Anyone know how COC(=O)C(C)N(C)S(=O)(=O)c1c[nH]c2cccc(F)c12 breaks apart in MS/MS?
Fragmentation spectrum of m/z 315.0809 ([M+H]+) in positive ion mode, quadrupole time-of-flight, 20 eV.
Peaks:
big peaks (above 30% of base peak):
118.0869 198.0024 255.0607
mid-size peaks (5-30%):
150.0355 152.0381 251.1202
small peaks (below 5%):
134.0407 164.0748
Collision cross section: 162.1
